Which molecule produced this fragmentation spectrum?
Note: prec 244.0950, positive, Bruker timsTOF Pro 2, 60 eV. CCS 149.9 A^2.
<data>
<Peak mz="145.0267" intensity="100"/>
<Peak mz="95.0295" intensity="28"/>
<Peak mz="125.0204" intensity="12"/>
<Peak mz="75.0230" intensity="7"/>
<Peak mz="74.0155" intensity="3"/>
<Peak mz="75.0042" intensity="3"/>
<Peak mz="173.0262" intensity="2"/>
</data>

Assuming [M+H-H2O]+, what neutral mass results? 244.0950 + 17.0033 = 261.0983 Da.
Taking C12H14F3NO2 from the 18 candidates at 10 ppm (+2.4 ppm error, RDBE 5).
My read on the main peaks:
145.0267 C7H4F3+, loss of C5H9NO
75.0230 C6H3+, loss of C6H10F3NO
74.0155 C6H2+, loss of C6H11F3NO
Cleavage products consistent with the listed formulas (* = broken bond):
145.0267 *c1ccc(C(F)(F)F)cc1
75.0230 *c1ccc(*)cc1
74.0155 *c1ccc(*)cc1
Formula C12H14F3NO2 - structure CC(C)(O)CNC(=O)c1ccc(C(F)(F)F)cc1.
